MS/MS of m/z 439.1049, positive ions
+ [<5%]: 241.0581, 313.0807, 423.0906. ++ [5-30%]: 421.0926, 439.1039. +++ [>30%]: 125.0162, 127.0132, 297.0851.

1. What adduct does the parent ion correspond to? [M+H]+
2. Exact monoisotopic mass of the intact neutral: 438.0958
3. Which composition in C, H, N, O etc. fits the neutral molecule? C21H18ClF3N2O3
4. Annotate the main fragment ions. 421.0926 C21H17ClF3N2O2+; 241.0581 C11H8F3N2O+
5. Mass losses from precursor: H2O (water) to 421.0926
6. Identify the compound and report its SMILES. O=c1c(C(F)(F)F)cc(-c2ccccc2)nn1CC(O)COCc1ccccc1Cl
7. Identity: 2-{3-[(2-chlorophenyl)methoxy]-2-hydroxypropyl}-6-phenyl-4-(trifluoromethyl)-2,3-dihydropyridazin-3-one
8. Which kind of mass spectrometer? Bruker timsTOF Pro 2
9. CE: 20 eV
10. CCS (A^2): 188.0
